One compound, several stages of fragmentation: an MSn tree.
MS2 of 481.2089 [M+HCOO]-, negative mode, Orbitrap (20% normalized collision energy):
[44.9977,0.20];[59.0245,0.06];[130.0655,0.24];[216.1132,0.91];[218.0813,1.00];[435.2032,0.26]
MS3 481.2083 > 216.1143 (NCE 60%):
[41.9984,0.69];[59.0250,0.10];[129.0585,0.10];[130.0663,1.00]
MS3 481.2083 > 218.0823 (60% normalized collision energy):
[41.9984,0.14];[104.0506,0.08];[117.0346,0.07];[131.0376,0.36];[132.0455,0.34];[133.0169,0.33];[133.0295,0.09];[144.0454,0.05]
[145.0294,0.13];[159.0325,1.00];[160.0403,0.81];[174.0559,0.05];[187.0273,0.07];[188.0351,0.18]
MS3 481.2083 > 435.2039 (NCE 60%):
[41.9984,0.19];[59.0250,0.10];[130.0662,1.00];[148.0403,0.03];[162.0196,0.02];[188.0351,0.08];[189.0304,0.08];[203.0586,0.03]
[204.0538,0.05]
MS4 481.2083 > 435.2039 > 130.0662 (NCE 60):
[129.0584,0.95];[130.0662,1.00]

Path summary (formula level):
C25H29N4O6- -(C13H15NO5)-> C12H14N3O-
C25H29N4O6- -(C13H17N3O3)-> C12H12NO3-
C25H29N4O6- -(CH2O2)-> C24H27N4O4- -(C15H19N3O4)-> C9H8N-
formula: C24H28N4O4
smiles: N(C(=O)NCCn1c(C)cc2ccccc21)C1CC(=O)N(c2ccc(OC)c(OC)c2)C1
